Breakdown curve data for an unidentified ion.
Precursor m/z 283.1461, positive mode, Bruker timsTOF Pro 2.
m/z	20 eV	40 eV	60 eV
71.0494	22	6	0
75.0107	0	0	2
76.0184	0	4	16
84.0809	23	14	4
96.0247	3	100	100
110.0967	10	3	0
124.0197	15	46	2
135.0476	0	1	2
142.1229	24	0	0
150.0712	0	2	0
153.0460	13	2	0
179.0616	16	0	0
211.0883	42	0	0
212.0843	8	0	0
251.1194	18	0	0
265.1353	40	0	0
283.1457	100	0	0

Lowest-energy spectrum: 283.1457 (C14H20FN2O3+) on top. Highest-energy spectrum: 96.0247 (C5H3FN+) on top.
ADDUCT	[M+H]+
FRAGMENTS	265.1353 C14H18FN2O2+, 251.1194 C13H16FN2O2+, 211.0883 C10H12FN2O2+, 179.0616 C9H8FN2O+, 153.0460 C7H6FN2O+, 142.1229 C8H16NO+, 124.0197 C6H3FNO+, 96.0247 C5H3FN+
FORMULA	C14H19FN2O3
SMILES	COCC1CN(C(=O)c2ccc(F)cn2)CC(C)(C)O1
